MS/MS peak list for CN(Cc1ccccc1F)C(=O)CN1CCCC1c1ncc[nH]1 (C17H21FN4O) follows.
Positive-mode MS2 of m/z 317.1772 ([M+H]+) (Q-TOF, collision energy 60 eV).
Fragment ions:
strong (>30%): 82.0654 109.0455
medium (5-30%): 80.0496 121.0766
weak (<5%): 67.0420 69.0448 83.0294 84.0811 106.0532 119.0611
